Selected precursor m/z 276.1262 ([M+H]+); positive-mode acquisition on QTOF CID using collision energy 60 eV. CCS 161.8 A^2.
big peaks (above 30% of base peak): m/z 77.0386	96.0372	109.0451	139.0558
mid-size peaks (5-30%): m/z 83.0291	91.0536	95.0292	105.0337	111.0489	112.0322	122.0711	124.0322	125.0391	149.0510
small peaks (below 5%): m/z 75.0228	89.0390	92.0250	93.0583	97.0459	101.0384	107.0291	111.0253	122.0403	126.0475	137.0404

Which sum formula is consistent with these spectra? C13H14FN5O
Give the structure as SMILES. COc1ccc(Cc2nnnn2CCCC#N)cc1F
Title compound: 4-{5-[(3-fluoro-4-methoxyphenyl)methyl]-1H-1,2,3,4-tetrazol-1-yl}butanenitrile
